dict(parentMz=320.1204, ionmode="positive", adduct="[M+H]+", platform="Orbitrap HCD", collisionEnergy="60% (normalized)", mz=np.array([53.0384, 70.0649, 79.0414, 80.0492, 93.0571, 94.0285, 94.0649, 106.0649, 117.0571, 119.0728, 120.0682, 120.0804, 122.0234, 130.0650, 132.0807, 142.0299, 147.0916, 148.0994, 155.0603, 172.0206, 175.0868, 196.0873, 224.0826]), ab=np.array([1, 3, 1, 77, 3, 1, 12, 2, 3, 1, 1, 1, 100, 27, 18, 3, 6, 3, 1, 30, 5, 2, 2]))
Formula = C16H15F2N3O2
Smiles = c1(C2CCCN2C(=O)c2ccc(OC(F)F)nc2)ccncc1
